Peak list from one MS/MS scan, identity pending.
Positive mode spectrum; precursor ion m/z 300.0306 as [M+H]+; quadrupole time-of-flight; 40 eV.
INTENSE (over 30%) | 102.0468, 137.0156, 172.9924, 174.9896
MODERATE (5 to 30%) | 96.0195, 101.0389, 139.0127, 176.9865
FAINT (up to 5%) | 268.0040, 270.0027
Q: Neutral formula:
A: C12H11Cl2N3O2
Q: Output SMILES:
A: COC(=O)c1ncn(CCc2cccc(Cl)c2Cl)n1
